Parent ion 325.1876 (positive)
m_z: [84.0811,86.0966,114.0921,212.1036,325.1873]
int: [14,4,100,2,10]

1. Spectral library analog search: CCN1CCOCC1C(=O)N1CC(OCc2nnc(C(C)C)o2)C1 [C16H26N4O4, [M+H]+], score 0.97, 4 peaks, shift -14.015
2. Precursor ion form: [M+H]+
3. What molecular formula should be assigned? C15H24N4O4
4. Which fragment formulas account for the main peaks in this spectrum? 114.0921 C6H12NO+, 86.0966 C5H12N+, 84.0811 C5H10N+
5. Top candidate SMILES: CCc1noc(COC2CN(C(=O)C3COCCN3CC)C2)n1
6. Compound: 4-ethyl-3-{3-[(3-ethyl-1,2,4-oxadiazol-5-yl)methoxy]azetidine-1-carbonyl}morpholine
7. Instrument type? Bruker timsTOF Pro 2
8. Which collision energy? stepped 20/40/60 eV
9. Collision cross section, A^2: 176.4
